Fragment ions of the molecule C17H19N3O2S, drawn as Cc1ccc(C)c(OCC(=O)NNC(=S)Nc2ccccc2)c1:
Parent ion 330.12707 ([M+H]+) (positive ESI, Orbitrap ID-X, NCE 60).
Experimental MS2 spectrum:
strong (>30%): 136.02121 135.08008 123.08004 105.06952 94.06475 73.03926 55.02882 43.01767
medium (5-30%): 160.07530 147.08012 133.07573 109.01031 107.08504 105.04431 96.04398 95.04878 79.05389
weak (<5%): 118.05225 95.08514 45.04452
